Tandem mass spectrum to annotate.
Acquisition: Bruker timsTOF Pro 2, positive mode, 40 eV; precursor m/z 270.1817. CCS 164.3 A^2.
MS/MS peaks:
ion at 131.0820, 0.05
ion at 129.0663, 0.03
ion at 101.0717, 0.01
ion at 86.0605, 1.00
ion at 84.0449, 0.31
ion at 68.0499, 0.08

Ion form [M+H]+; neutral M computed as 270.1817 - 1.0073 = 269.1744.
Got 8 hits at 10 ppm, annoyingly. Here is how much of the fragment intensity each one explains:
C13H23N3O3 +1.8 ppm, 100%
C7H24N7O2P +5.6 ppm, 72%
C11H20FN7 -7.4 ppm, 94%
C13H23F4N -8.3 ppm, 0%
Assigning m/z 131.0820 as C5H11N2O2+ works for C13H23N3O3; the same peak has no subformula in C11H20FN7.
Assigned: C13H23N3O3; ppm error +1.8; rings + double bonds 4.
Fragment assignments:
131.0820 C5H11N2O2+, loss of C8H13NO
86.0605 C4H8NO+, loss of C9H16N2O2
84.0449 C4H6NO+, loss of C9H18N2O2
68.0499 C4H6N+, loss of C9H18N2O3
Substructures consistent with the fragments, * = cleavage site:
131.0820 *NC(=O)C1CC(O)CN1
86.0605 *C1CC(O)CN1
84.0449 *C1CC(O)CN1
68.0499 *C1CNC(*)C1
Annotation: CC(C)(C)N1CC(NC(=O)C2CC(O)CN2)CC1=O, C13H23N3O3
Isomers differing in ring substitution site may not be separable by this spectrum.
